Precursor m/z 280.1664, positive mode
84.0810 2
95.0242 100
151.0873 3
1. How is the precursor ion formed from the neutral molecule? [M+H]+
2. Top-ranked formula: C14H21N3O3
3. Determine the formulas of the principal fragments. 151.0873 C8H11N2O+, 95.0242 C4H3N2O+
4. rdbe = 6
5. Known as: 1-(1-tert-butyl-1H-pyrazole-4-carbonyl)piperidine-2-carboxylic acid
6. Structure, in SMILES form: CC(C)(C)n1cc(C(=O)N2CCCCC2C(=O)O)cn1
7. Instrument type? Bruker timsTOF Pro 2
8. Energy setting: 40 eV
9. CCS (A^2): 169.0
